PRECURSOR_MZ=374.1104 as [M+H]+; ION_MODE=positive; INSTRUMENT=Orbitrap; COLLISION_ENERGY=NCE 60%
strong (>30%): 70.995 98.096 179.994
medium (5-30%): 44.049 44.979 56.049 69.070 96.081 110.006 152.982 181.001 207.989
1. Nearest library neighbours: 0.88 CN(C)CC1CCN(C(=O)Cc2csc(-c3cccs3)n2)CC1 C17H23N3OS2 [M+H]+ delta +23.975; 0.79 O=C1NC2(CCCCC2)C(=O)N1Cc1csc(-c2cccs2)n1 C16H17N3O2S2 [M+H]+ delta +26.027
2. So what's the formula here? C17H19N5OS2
3. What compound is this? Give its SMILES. O=C(Cc1csc(-c2cccs2)n1)N1CCC(Cn2ccnn2)CC1
